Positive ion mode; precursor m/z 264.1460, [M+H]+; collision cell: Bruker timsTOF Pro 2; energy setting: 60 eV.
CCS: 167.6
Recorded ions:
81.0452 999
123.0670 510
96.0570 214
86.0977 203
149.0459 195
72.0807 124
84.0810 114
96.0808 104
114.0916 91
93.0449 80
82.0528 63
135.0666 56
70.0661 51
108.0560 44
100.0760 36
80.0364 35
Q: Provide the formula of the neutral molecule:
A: C12H17N5O2
Q: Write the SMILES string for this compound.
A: CC1CN(C)CC(c2nc(Cn3cccn3)no2)O1
